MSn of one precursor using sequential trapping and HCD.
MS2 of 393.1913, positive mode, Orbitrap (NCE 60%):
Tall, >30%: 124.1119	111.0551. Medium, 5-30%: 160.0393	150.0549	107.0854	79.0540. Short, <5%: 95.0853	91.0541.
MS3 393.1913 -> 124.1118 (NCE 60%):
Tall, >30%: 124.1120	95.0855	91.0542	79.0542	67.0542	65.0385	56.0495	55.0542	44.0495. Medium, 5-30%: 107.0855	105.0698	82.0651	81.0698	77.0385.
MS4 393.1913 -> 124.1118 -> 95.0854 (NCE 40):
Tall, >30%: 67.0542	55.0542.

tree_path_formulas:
C22H25N4O3+ -(C14H11N3O3)-> C8H14N+ -(CH3N)-> C7H11+
Adduct: [M+H]+
Formula: C22H24N4O3
Smiles: Cc1cnc(OCC23CCCC2CN(C(=O)Cc2noc4ccccc24)C3)nc1
